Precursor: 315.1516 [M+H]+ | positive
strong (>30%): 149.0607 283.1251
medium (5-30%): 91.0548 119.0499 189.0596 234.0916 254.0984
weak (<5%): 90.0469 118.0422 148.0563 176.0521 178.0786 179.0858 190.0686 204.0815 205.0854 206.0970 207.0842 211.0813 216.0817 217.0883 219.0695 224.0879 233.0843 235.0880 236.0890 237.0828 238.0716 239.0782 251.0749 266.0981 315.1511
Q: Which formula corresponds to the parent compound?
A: C18H19FN2O2
Q: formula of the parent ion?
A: C18H20FN2O2+
Q: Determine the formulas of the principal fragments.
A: 283.1251 C17H16FN2O+, 254.0984 C16H13FNO+, 234.0916 C16H12NO+, 216.0817 C13H11FNO+, 149.0607 C9H9O2+
Q: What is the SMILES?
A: COCc1ccccc1C(=O)Nc1ccc2c(c1F)CCNC2
Q: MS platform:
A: Bruker timsTOF Pro 2
Q: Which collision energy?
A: 20/40/60 eV combined
Q: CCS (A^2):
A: 175.4
